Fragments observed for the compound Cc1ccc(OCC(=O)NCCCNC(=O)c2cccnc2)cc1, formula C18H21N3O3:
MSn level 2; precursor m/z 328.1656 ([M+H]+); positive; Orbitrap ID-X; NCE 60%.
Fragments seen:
106.0284	100	C6H4NO+
78.0335	31	C5H4N+
99.0675	26	C5H9NO+
121.0645	19	C8H9O+
163.0865	12	C9H11N2O+
98.0835	11	C5H10N2+
135.0550	6	C7H7N2O+
91.0539	6	C7H7+
93.0695	5	C7H9+
96.0440	4	C5H6NO+
119.0600	3	C7H7N2+
149.0708	3	C8H9N2O+
